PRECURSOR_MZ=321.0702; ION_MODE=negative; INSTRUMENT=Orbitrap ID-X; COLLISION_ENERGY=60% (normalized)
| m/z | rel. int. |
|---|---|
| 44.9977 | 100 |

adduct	[M+HCOO]-
formula	C11H11F3N2O3
smiles	O=C(c1ccnc(OCC(F)(F)F)c1)N1CC(O)C1
